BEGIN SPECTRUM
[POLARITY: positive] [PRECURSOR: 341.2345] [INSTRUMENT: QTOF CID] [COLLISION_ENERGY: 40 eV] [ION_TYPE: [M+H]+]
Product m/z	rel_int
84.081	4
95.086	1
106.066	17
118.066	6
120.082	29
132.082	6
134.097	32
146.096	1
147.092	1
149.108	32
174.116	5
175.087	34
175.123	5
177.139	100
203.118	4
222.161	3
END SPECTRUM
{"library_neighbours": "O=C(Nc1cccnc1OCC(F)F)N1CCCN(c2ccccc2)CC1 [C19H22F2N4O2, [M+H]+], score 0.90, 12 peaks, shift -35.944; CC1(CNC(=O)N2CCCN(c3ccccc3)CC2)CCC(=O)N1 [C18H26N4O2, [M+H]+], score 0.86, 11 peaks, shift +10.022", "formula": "C20H28N4O", "fragments": "177.139 C11H17N2+, 175.087 C10H11N2O+, 149.108 C9H13N2+", "smiles": "c1(N2CCCN(C(=O)NCC3CCC(C#N)CC3)CC2)ccccc1", "name": "N-[(4-cyanocyclohexyl)methyl]-4-phenyl-1,4-diazepane-1-carboxamide"}
